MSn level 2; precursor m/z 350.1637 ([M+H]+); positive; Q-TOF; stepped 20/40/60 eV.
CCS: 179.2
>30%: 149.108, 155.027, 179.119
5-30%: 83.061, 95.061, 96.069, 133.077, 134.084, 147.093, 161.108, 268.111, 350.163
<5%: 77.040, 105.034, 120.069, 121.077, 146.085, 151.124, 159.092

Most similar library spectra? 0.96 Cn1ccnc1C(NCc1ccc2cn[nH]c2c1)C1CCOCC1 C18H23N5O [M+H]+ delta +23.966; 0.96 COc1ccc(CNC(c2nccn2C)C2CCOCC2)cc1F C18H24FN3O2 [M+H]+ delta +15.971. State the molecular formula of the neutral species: C18H24ClN3O2. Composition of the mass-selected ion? C18H25ClN3O2+. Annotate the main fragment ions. 179.119 C10H15N2O+; 161.108 C10H13N2+; 155.027 C8H8ClO+; 149.108 C9H13N2+; 147.093 C9H11N2+; 96.069 C5H8N2+; 95.061 C5H7N2+; 83.061 C4H7N2+. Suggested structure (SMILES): C(NCc1ccc(OC)c(Cl)c1)(c1nccn1C)C1CCOCC1.
